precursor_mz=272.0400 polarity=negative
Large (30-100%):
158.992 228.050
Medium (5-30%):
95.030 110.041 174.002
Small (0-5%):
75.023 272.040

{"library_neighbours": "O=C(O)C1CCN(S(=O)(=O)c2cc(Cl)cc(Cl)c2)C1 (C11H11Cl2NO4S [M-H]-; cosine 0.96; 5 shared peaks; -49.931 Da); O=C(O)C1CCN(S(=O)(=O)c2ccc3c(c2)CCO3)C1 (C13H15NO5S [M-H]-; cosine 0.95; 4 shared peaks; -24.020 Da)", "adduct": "[M-H]-", "neutral_mass": "273.0471", "formula": "C11H12FNO4S", "precursor_ion": "C11H11FNO4S-", "fragments": "228.050 C10H11FNO2S-, 158.992 C6H4FO2S-, 95.030 C6H4F-", "smiles": "O=C(O)C1CCN(S(=O)(=O)c2cccc(F)c2)C1", "instrument": "Bruker timsTOF Pro 2", "collision_energy": "20/40/60 eV combined", "ccs": "162.8"}
